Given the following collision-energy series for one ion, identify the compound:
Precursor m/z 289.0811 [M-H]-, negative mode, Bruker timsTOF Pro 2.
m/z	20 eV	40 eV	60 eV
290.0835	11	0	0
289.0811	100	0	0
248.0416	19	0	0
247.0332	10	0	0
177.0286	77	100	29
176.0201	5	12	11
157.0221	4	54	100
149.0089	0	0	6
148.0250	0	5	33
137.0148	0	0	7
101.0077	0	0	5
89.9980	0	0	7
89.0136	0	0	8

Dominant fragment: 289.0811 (C12H12F3N2O3-) at low energy, 157.0221 (C6H3F2N2O-) at high energy.
1. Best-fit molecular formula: C12H13F3N2O3
2. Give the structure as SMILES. C=CCOC(C)C(=O)Nc1cc(C(F)(F)F)c[nH]c1=O
